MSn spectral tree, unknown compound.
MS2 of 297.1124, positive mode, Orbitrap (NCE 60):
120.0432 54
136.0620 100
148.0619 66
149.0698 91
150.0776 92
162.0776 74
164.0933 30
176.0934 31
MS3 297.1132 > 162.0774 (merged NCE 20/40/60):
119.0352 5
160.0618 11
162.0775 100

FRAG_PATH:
C11H17N6O2S+ -(C4H9NO2S)-> C7H8N5+
Anyone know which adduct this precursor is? [M+H]+
Based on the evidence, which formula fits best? C11H16N6O2S
Structure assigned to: 6-[(3S)-4-methanesulfonyl-3-methylpiperazin-1-yl]-7H-purine
Proposed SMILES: CC1CN(c2ncnc3nc[nH]c23)CCN1S(C)(=O)=O
